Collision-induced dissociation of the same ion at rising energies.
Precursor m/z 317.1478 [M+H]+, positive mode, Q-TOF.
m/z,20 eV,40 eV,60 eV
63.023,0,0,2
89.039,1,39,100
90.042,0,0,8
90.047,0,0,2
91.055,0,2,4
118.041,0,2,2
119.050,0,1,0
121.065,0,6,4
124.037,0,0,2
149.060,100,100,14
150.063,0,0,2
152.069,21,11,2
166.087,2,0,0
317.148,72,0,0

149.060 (C9H9O2+) rules the low-energy spectrum, and 89.039 (C7H5+) rules the high-energy one.
{"fragments": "152.069 C6H9F3N+; 149.060 C9H9O2+; 89.039 C7H5+", "formula": "C15H19F3N2O2", "smiles": "C(F)(F)(F)C1CCC(N)CN1C(=O)c1ccc(COC)cc1", "name": "1-[4-(methoxymethyl)benzoyl]-6-(trifluoromethyl)piperidin-3-amine"}
